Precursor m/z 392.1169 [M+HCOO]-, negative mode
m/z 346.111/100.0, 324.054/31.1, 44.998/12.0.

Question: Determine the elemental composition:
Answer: C18H21NO4S
Question: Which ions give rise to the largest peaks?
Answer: 346.111 C18H20NO4S-
Question: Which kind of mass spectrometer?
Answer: Orbitrap ID-X
Question: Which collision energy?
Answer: 20% (normalized)
